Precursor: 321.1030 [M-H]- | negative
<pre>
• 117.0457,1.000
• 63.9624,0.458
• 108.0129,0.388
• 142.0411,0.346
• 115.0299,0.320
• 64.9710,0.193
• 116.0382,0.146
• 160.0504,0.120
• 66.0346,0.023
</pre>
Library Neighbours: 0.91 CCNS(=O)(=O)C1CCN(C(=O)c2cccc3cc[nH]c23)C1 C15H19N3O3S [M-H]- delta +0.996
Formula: C14H18N4O3S
Name: N-ethyl-1-(1H-indazole-7-carbonyl)pyrrolidine-3-sulfonamide
Smiles: CCNS(=O)(=O)C1CCN(C(=O)c2cccc3cn[nH]c23)C1
Instrument: Bruker timsTOF Pro 2
Collision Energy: 60 eV
Ccs: 168.5
